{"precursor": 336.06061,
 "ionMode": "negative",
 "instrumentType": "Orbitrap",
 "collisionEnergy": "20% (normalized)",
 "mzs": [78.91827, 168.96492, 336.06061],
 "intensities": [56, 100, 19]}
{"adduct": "[M-H]-", "formula": "C16H20BrNO2", "fragments": "78.91827 Br-", "smiles": "c1cc(Br)ccc1CC(=O)NC1CCC12CCOCC2"}
